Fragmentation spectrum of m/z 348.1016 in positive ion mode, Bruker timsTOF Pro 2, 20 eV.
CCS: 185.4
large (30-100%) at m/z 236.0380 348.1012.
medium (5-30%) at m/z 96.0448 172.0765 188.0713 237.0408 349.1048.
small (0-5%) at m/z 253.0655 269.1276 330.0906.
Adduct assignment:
[M+H]+
Formula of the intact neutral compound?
C16H17N3O4S
SMILES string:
Cc1cnc(CNS(=O)(=O)c2cc3c4c(c2)CC(=O)N4CCC3)o1
